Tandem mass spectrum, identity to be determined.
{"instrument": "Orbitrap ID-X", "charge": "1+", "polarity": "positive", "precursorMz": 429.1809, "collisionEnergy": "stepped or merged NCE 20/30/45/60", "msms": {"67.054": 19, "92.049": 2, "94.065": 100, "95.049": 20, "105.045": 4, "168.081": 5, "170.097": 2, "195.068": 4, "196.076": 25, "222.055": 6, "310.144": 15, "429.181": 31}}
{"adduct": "[M+H]+", "fragments": "196.076 C13H10NO+, 95.049 C6H7O+, 94.065 C6H8N+", "formula": "C26H24N2O4", "rdbe": "16", "groups": "carboxylic acid; ketone; urea; benzene ring", "smiles": "c1(C(=O)C2CCCC2C(=O)O)ccc(-c2ccc(NC(=O)Nc3ccccc3)cc2)cc1"}
